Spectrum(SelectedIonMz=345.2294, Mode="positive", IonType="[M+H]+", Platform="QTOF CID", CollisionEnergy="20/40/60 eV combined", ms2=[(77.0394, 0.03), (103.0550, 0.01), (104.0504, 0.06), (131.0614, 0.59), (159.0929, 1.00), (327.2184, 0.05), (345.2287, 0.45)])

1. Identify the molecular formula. C19H28N4O2
2. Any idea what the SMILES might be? CCn1nc(CN2CCCC(O)(CC(=O)N(C)C)C2)c2ccccc21
